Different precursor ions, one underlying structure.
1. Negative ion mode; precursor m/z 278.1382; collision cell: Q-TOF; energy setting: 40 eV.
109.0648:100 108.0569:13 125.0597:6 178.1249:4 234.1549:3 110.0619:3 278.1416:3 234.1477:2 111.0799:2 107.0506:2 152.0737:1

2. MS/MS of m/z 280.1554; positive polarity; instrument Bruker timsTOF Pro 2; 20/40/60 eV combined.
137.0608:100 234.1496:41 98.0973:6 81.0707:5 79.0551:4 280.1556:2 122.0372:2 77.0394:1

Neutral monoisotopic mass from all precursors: 279.1455 from 278.1382 as [M-H]-; 279.1481 from 280.1554 as [M+H]+.
1. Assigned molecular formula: C15H21NO4
2. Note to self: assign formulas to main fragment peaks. from the [M-H]- precursor, 125.0597 C7H9O2-, 109.0648 C7H9O-, 108.0569 C7H8O-
3. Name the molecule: 1-(5-ethyl-4-methylfuran-2-amido)cyclohexane-1-carboxylic acid
4. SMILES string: CCc1oc(C(=O)NC2(C(=O)O)CCCCC2)cc1C
